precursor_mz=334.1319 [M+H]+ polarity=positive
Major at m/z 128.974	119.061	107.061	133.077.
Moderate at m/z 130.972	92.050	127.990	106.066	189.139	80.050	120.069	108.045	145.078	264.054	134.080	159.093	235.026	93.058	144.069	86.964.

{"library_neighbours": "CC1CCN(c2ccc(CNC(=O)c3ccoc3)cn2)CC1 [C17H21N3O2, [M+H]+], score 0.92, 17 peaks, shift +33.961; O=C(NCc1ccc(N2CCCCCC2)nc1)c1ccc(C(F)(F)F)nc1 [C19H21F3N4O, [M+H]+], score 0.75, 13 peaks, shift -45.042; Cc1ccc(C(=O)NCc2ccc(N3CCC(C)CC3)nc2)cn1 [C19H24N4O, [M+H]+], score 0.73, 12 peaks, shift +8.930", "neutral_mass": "333.1244", "formula": "C17H20ClN3O2", "smiles": "CC1CCN(c2ccc(CNC(=O)c3ccoc3Cl)cn2)CC1", "instrument": "Bruker timsTOF Pro 2", "collision_energy": "60 eV", "ccs": "184.8"}
